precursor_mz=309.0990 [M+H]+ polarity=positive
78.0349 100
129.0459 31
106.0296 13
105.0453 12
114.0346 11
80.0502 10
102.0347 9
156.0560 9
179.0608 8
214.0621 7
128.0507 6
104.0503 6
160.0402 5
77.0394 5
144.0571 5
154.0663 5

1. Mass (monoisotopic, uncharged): 308.0909
2. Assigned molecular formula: C16H12N4O3
3. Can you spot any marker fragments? 77.0394 = phenyl
4. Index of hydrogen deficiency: 13
5. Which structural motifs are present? amide; benzene ring; pyridine; pyrazole
6. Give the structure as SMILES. O=C(Nc1[nH]ncc1-c1ccc2c(c1)OCO2)c1cccnc1
7. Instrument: Bruker timsTOF Pro 2
8. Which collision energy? 60 eV
9. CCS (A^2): 179.2
